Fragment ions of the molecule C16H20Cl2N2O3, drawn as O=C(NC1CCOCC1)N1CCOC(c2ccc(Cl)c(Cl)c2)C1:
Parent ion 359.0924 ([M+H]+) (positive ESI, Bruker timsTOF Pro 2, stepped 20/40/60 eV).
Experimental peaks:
72.045 : 3%;
137.016 : 4%;
153.034 : 6%;
158.977 : 7%;
162.023 : 3%;
164.027 : 12%;
172.992 : 5%;
177.035 : 3%;
178.042 : 4%;
179.050 : 6%;
186.995 : 7%;
188.003 : 7%;
195.972 : 3%;
212.003 : 4%;
214.019 : 11%;
230.014 : 3%;
232.029 : 100%;
258.009 : 28%;
275.035 : 12%;
359.092 : 82%
